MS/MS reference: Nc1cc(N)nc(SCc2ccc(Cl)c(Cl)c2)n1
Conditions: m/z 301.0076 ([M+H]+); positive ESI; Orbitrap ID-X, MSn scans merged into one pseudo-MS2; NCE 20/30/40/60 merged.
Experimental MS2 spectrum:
ABUNDANT at m/z 158.9761	301.0077	89.0384	122.9994.
LESS ABUNDANT at m/z 230.0620	72.9838	124.0073	98.9995	164.0401	265.0309.
LOW ABUNDANCE at m/z 96.9839	62.0151	132.9605	63.0229	67.0289	88.0306.
